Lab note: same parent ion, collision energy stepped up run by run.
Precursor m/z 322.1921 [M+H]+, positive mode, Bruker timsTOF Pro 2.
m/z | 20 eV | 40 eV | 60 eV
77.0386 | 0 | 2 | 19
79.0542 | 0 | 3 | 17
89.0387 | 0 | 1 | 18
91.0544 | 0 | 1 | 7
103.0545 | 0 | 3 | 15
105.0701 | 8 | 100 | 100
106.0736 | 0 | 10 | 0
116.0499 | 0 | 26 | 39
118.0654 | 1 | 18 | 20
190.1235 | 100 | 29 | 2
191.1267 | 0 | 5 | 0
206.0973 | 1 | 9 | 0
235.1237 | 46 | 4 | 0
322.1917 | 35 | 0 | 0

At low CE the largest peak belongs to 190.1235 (C12H16NO+); by high CE, 105.0701 (C8H9+) is largest.
FRAGMENTS	235.1237 C16H15N2+, 190.1235 C12H16NO+, 118.0654 C8H8N+, 116.0499 C8H6N+, 105.0701 C8H9+, 103.0545 C8H7+, 89.0387 C7H5+, 79.0542 C6H7+
FORMULA	C20H23N3O
SMILES	N#Cc1cccc(CNCc2ccccc2CN2CCOCC2)c1
NAME	3-{[({2-[(morpholin-4-yl)methyl]phenyl}methyl)amino]methyl}benzonitrile
